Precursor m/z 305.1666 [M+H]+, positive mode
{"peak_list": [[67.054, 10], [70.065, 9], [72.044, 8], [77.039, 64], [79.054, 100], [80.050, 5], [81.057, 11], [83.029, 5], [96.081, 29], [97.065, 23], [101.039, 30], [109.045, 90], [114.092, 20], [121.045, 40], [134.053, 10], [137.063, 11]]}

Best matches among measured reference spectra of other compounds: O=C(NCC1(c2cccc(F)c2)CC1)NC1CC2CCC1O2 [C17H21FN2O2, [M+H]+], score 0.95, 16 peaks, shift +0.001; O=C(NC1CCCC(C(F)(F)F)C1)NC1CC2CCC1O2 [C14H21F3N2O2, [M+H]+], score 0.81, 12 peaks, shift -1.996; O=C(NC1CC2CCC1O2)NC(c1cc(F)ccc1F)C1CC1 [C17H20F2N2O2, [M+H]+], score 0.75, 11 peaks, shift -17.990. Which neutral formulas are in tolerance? C19H25ClO (-0.2 ppm), C17H21FN2O2 (+2.0 ppm), C11H23F3N2O4 (-5.5 ppm), C10H18F2N8O (+7.1 ppm); 23 CHNOPSFCl formulas within 10 ppm. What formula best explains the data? C17H21FN2O2. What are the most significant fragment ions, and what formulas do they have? 137.063 C8H8FN+, 121.045 C8H6F+, 114.092 C6H12NO+, 109.045 C7H6F+, 97.065 C6H9O+, 96.081 C6H10N+, 79.054 C6H7+, 77.039 C6H5+. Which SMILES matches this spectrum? O=C(NCC1(c2ccc(F)cc2)CC1)NC1CC2CCC1O2. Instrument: Bruker timsTOF Pro 2. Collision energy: 60 eV. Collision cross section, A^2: 165.8.
